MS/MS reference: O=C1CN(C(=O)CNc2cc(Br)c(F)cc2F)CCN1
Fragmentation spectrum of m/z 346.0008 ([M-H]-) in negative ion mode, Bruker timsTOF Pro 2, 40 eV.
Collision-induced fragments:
abundant (> 30 %): 242.958 [C8H5BrFN2O-], 163.032, 78.919 [Br-]. less abundant (5–30 %): 245.937 [C8H3BrF2NO-], 239.946 [C9H4BrFNO-], 213.931, 212.946 [C7H3BrFN2-], 205.943 [C6H3BrF2N-], 197.936 [C7H2BrFN-], 166.011 [C8H2F2NO-], 143.025, 99.057 [C4H7N2O-]. low abundance (≤ 5 %): 254.955, 238.960, 183.039 [C8H5F2N2O-].
